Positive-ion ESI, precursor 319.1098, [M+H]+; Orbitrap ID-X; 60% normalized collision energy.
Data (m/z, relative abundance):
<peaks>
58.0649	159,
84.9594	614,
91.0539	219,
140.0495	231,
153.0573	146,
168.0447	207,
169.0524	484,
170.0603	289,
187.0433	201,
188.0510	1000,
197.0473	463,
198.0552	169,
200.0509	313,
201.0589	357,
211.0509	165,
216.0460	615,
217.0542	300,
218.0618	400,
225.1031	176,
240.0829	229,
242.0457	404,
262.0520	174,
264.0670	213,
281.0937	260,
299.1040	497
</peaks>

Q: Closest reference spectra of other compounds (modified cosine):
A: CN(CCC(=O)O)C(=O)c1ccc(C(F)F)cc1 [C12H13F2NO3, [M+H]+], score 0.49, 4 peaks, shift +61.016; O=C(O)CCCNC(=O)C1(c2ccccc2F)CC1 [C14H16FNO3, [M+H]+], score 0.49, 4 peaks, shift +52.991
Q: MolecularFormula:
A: C16H15FN2O4
Q: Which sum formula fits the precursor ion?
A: C16H16FN2O4+
Q: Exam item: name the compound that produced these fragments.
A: Pazufloxacin
Q: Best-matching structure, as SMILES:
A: CC1COc2c(C3(N)CC3)c(F)cc3c(=O)c(C(=O)O)cn1c23
